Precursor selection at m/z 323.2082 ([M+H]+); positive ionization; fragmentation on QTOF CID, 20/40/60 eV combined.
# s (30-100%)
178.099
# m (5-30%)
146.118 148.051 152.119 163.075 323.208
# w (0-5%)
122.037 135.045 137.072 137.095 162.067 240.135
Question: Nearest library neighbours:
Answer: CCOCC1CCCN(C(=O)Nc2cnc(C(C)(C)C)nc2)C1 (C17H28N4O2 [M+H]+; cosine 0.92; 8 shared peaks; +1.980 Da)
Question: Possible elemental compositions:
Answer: C16H26N4O3 (+1.3 ppm), C11H27ClN8O (+4.0 ppm), C14H25F3N4O (+8.9 ppm); 19 CHNOPSFCl formulas within 10 ppm
Question: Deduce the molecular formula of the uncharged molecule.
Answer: C16H26N4O3
Question: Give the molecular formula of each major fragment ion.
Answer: 178.099 C9H12N3O+, 162.067 C8H8N3O+, 152.119 C8H14N3+, 146.118 C7H16NO2+, 122.037 C5H4N3O+
Question: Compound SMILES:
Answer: CC(C)(C)c1ncc(NC(=O)NCC2(CCO)CCOC2)cn1
